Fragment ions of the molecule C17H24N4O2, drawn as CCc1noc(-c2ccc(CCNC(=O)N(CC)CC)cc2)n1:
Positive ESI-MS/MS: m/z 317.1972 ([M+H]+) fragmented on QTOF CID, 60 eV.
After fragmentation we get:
74.0972|14 = C4H12N+
77.0394|30 = C6H5+
78.0469|7 = C6H6+
91.0553|12 = C7H7+
102.0469|6 = C8H6+
103.0550|100 = C8H7+
118.0659|7 = C8H8N+
131.0501|48 = C9H7O+
